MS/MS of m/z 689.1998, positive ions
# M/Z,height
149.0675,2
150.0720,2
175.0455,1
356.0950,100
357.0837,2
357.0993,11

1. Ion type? [2M+Na]+
2. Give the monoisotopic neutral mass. 333.1049
3. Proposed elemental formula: C12H14F3N5O3
4. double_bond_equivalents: 7
5. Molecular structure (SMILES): CC(C)c1cc(NC(=O)NC(C)c2nc(C(F)(F)F)no2)no1
6. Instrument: Bruker timsTOF Pro 2
7. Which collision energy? 40 eV
8. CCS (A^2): 253.1
